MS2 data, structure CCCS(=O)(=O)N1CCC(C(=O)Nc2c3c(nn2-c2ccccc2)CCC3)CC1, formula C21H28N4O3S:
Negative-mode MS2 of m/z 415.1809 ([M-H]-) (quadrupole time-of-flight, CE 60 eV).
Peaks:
m/e, I, annotation
63.962, 70, O2S-
78.974, 488, HNO2S-
79.982, 892, H2NO2S-
93.034, 25, C6H5O-
106.045, 28, 
107.018, 334, C3H7O2S-
122.028, 1000, C3H8NO2S-
148.043, 44, C5H10NO2S-
198.099, 37, 
198.103, 153, C12H12N3-
198.108, 196, 
252.112, 160, C15H14N3O-
252.118, 57, 
307.154, 122, 
307.161, 28, 
307.168, 43, 
309.172, 374, C18H21N4O-
